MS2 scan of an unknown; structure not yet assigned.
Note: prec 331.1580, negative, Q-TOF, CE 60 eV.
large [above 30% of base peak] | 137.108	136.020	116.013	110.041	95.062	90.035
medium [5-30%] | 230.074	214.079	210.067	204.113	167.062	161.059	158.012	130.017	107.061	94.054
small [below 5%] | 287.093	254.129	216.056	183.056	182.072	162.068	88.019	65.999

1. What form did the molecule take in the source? [M-H]-
2. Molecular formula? C17H21FN4O2
3. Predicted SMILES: CCCn1nc(C)c(C(=O)Nc2ccc(F)c(C(=O)NC)c2)c1C
